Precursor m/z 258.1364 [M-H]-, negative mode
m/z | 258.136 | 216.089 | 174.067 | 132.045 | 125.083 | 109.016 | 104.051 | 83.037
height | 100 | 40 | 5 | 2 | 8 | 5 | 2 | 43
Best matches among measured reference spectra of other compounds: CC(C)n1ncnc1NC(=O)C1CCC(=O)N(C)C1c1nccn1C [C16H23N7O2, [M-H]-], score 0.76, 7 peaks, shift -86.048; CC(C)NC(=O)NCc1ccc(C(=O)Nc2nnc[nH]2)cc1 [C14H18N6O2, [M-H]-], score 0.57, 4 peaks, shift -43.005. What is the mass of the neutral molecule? 259.1433. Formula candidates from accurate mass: C13H17N5O (+1.4 ppm), C12H21NO5 (+6.6 ppm), C7H19F2N5O3 (-7.4 ppm); 8 CHNOPSFCl formulas within 10 ppm. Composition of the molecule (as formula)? C13H17N5O. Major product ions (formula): 216.089 C10H10N5O-; 125.083 C5H9N4-; 83.037 C2H3N4-. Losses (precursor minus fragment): C3H6 (propene) to 216.089. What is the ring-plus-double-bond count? 8. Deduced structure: CC(C)n1ncnc1NC(=O)CCc1ccncc1. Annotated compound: N-[1-(propan-2-yl)-1H-1,2,4-triazol-5-yl]-3-(pyridin-4-yl)propanamide. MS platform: Bruker timsTOF Pro 2. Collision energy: stepped 20/40/60 eV. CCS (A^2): 163.8.
